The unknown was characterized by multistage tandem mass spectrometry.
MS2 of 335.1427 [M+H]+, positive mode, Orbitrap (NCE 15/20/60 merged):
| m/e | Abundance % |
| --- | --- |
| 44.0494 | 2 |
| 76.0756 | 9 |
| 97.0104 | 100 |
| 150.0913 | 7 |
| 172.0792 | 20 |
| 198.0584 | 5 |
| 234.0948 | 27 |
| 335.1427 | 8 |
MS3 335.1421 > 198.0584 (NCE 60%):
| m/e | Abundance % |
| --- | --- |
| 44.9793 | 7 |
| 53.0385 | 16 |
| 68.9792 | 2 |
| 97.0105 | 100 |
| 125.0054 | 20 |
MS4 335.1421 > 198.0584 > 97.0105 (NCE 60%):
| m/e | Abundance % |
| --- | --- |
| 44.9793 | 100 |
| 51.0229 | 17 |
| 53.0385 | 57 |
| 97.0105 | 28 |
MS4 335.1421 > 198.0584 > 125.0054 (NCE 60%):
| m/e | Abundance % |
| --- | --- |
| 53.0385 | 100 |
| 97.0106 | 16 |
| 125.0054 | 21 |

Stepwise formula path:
C17H23N2O3S+ -(C8H11NO)-> C9H12NO2S+ -(C4H7NO2)-> C5H5S+
C17H23N2O3S+ -(C8H11NO)-> C9H12NO2S+ -(C3H7NO)-> C6H5OS+
Question: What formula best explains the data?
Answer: C17H22N2O3S
Question: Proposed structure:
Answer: CCOc1ccccc1NC(=O)N(CCOC)Cc1ccsc1
